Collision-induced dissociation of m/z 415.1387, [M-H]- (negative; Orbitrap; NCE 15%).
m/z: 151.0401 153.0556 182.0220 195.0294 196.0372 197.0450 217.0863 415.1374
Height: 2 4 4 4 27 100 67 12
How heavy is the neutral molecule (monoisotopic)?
416.1471
Chemical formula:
C22H24O8
What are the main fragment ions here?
217.0863 C13H13O3-, 197.0450 C9H9O5-, 196.0372 C9H8O5-, 182.0220 C8H6O5-, 153.0556 C8H9O3-
Going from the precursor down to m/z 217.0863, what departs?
C9H10O5
Determine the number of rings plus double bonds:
11
Classification:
Organoheterocyclic compounds / Azaphilones
Structure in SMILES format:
C1C2=C(COC(C=CC)=C2)C(=O)C(C)(O)C1OC(=O)c1c(O)cc(OC)c(O)c1C
